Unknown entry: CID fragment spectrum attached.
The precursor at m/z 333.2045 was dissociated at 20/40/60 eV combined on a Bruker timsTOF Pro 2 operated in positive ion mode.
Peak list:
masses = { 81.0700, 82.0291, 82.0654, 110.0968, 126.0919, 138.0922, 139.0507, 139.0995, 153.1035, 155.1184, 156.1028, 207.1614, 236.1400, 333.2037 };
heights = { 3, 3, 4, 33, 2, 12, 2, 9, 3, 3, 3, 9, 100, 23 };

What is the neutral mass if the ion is [M+H]+? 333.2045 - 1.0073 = 332.1972 Da.
Entry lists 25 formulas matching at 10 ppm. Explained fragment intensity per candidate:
C13H25FN6O3 0.0 ppm, 100%
C16H24N6O2 +3.5 ppm, 100%
C16H32N2OS2 +4.9 ppm, 97%
Candidate C16H24N6O2 preferred (+3.5 ppm, RDBE 8); candidates such as C13H25FN6O3 achieve the same coverage only with more heteroatom kinds.
Major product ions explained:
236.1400 C12H18N3O2+, loss of C4H7N3
207.1614 C11H19N4+, loss of C5H6N2O2
139.0995 C6H11N4+, loss of C10H14N2O2
138.0922 C8H12NO+, loss of C8H13N5O
110.0968 C7H12N+, loss of C9H13N5O2
Identification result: 2-{2-[(3,5-dimethyl-1H-1,2,4-triazol-1-yl)methyl]piperidin-1-yl}-N-(3-methyl-1,2-oxazol-5-yl)acetamide (C16H24N6O2) with SMILES Cc1cc(NC(=O)CN2CCCCC2Cn2nc(C)nc2C)on1.
